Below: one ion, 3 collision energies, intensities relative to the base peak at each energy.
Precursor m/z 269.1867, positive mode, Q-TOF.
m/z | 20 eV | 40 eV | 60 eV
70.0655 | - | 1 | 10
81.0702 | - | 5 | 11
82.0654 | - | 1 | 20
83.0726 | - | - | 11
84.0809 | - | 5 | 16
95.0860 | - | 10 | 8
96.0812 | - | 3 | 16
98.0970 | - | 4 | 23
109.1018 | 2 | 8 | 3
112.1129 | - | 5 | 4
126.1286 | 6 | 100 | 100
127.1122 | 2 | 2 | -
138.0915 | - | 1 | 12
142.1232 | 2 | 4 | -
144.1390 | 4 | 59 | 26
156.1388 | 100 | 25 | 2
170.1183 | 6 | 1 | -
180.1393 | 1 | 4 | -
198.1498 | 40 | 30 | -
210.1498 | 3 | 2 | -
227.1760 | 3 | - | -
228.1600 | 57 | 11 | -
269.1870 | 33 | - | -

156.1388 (C9H18NO+) dominates at low energy and 126.1286 (C8H16N+) at high energy.
{"adduct": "[M+H]+", "fragments": "198.1498 C11H20NO2+, 156.1388 C9H18NO+, 144.1390 C8H18NO+, 138.0915 C8H12NO+, 126.1286 C8H16N+, 98.0970 C6H12N+, 96.0812 C6H10N+, 95.0860 C7H11+", "formula": "C14H24N2O3", "smiles": "O=C(C1CN(C(C)=O)C1)N1CCC(CO)(CCC)C1"}
